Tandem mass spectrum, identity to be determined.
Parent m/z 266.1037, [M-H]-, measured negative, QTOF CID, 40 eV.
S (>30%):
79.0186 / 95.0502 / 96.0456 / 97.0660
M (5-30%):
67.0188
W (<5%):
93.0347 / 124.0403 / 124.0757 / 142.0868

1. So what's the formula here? C13H17NO5
2. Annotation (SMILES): C(NC(=O)C1(O)CCCCC1)c1ccoc1C(=O)O
